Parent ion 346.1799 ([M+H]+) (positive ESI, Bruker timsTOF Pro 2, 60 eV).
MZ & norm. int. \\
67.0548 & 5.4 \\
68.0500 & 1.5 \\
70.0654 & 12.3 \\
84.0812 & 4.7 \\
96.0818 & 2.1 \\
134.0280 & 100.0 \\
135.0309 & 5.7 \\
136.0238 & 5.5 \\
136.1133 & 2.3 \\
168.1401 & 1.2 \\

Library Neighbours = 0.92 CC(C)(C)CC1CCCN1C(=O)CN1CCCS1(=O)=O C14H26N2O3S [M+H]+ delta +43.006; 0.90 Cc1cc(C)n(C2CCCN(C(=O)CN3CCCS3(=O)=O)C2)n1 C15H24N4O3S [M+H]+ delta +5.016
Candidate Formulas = C15H27N3O4S (+1.1 ppm), C12H28FN3O5S (-2.2 ppm), C12H25F2N3O6 (+4.3 ppm); 46 CHNOPSFCl formulas within 10 ppm
Formula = C15H27N3O4S
Fragments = 134.0280 C4H8NO2S+, 84.0812 C5H10N+, 70.0654 C4H8N+, 67.0548 C5H7+
Diagnostic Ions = 70.0654 = pyrrolinium (proline/pyrrolidine immonium)
Smiles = COC1CCN(C2CCCC2NC(=O)CN2CCCS2(=O)=O)C1
